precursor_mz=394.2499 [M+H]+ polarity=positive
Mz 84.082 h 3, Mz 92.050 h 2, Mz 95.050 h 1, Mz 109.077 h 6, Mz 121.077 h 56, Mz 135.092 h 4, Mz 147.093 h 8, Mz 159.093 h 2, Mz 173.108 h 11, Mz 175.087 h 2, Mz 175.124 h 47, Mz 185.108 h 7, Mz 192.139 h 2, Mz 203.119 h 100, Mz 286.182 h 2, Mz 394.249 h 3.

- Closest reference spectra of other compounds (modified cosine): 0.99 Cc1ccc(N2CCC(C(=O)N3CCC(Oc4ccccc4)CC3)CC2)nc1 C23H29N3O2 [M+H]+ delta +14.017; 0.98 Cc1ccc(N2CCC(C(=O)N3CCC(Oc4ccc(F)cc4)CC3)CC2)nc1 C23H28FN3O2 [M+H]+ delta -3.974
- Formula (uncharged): C24H31N3O2
- Telltale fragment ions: 84.082 = tetrahydropyridinium (piperidine type)
- Identify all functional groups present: amide; benzene ring; pyridine; piperidine
- Give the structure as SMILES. Cc1ccc(OC2CCN(C(=O)C3CCN(c4ccc(C)cn4)CC3)CC2)cc1
- Instrument: Bruker timsTOF Pro 2
- Which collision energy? 40 eV
- CCS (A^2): 203.2
